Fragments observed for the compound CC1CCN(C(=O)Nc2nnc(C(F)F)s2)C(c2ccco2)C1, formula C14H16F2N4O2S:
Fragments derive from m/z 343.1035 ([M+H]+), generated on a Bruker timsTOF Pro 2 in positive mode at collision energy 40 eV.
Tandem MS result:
dominant: 81.0336 [C5H5O+] 152.0096 [C3H4F2N3S+] 177.9888 [C4H2F2N3OS+]. intermediate: 84.0806 [C5H10N+] 91.0544 [C7H7+] 93.0699 [C7H9+] 98.0971 [C6H12N+] 121.0653 [C8H9O+] 131.0857 [C10H11+] 132.0034 147.0801 [C10H11O+] 149.0622 149.0968 164.1080 184.0275 192.1031 [C11H14NO2+]. minor: 95.0490 [C6H7O+] 96.0807 [C6H10N+] 138.0742 186.0247.
